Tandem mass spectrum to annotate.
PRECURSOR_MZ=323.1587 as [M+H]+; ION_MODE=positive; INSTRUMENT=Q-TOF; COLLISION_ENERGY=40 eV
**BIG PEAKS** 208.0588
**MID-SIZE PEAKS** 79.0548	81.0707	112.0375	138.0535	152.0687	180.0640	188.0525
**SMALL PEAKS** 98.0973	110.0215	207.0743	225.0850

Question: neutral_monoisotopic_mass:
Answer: 322.1504
Question: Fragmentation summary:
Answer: 208.0588 C8H9F3NO2+; 207.0743 C8H10F3N2O+; 180.0640 C7H9F3NO+; 152.0687 C6H9F3N+; 138.0535 C5H7F3N+; 112.0375 C3H5F3N+; 98.0973 C6H12N+; 81.0707 C6H9+
Question: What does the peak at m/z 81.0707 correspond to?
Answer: C6H9+
Question: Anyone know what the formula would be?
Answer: C14H21F3N2O3
Question: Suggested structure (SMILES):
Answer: O=C(NCC1CCCC1O)C1CCCN(CC(F)(F)F)C1=O
